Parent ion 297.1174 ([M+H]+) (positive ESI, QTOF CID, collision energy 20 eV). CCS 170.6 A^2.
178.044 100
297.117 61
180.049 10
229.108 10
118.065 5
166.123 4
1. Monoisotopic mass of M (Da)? 296.1096
2. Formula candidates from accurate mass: C16H16N4S (+1.9 ppm), C13H23ClFO2P (-2.4 ppm), C10H18ClF5N2 (+7.6 ppm); 33 CHNOPSFCl formulas within 10 ppm
3. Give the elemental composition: C16H16N4S
4. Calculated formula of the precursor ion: C16H17N4S+
5. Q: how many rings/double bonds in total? 11
6. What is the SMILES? Cn1cc(-c2nc(CN3CCc4ccccc43)cs2)cn1
